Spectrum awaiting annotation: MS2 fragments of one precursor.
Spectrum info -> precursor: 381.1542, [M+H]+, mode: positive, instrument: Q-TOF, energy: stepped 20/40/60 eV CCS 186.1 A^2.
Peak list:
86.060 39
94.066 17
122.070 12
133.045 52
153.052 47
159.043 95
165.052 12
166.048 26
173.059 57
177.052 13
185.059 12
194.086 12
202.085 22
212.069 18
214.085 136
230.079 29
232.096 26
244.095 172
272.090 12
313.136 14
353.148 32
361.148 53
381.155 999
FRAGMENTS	361.148 C18H19F2N4O2+; 244.095 C12H13F3NO+; 173.059 C11H9O2+; 86.060 C4H8NO+
FORMULA	C18H19F3N4O2
GROUPS	amide, benzene ring, morpholine, trifluoromethyl
SMILES	O=C(Cn1cc(C2CC2)nn1)N1CCOC(c2cccc(C(F)(F)F)c2)C1
